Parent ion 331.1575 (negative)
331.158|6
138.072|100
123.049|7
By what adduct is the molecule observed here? [M-H]-
Candidate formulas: C17H21FN4O2 (-0.2 ppm), C8H23F2N8O2P (-0.6 ppm), C10H21FN10S (-2.3 ppm), C14H27F3O3S (+4.4 ppm); 21 CHNOPSFCl formulas within 5 ppm
Composition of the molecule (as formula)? C17H21FN4O2
Precursor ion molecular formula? C17H20FN4O2-
What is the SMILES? CCc1ccc(NC(=O)Nc2cnn(CC3CCCO3)c2)cc1F
MS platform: Orbitrap ID-X
Collision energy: stepped or merged NCE 15/20/60
